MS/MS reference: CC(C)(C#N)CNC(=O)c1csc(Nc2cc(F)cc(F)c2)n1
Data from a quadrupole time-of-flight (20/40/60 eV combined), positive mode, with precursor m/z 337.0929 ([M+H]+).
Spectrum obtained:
113.0205:9 126.0155:7 140.0314:13 144.9925:3 169.9879:14 170.9959:21 184.0037:10 211.0147:26 239.0094:100 257.0202:6 319.0835:3 337.0939:36
CCS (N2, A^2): 182.4
